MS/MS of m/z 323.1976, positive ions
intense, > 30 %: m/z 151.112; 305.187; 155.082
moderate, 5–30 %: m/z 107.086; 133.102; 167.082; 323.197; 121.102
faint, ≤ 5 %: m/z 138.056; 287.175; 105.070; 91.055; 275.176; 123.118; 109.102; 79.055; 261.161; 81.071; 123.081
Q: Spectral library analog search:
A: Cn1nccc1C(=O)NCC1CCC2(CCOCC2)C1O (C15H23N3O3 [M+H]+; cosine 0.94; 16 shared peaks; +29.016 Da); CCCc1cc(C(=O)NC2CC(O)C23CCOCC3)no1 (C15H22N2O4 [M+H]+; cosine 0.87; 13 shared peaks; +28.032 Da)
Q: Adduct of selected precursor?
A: [M+H]+
Q: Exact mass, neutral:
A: 322.1893
Q: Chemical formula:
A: C17H26N2O4
Q: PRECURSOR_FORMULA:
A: C17H27N2O4+
Q: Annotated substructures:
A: amide, alcohol
Q: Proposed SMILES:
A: CC(C)c1cc(C(=O)NCC2CCC3(CCOCC3)C2O)no1
Q: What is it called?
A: N-({1-hydroxy-8-oxaspiro[4.5]decan-2-yl}methyl)-5-(propan-2-yl)-1,2-oxazole-3-carboxamide
Q: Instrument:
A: Bruker timsTOF Pro 2
Q: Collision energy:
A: 20 eV
Q: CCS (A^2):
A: 181.1
